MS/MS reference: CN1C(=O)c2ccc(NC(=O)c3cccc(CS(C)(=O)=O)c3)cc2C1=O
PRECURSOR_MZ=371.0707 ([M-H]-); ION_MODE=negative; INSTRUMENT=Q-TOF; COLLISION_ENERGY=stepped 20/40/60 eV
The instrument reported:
175.0493(98) / 201.0284(103) / 291.0721(39) / 291.0827(39) / 292.0848(999) [C17H12N2O3-] / 371.0714(818) [C18H15N2O5S-]
